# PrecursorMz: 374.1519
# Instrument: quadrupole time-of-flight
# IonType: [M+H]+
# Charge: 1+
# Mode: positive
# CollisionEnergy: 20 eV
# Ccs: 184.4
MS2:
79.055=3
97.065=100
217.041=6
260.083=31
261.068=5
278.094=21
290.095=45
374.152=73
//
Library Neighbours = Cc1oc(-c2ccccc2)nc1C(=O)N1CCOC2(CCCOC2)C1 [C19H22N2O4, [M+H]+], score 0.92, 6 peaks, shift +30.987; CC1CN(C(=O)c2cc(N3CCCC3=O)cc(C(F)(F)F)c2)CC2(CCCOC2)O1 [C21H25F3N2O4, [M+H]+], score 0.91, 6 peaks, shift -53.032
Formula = C19H20FN3O4
Groups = amide, benzene ring, morpholine, aryl fluoride
Smiles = O=C(c1ccc(=O)n(-c2ccccc2F)n1)N1CCOC2(CCCOC2)C1
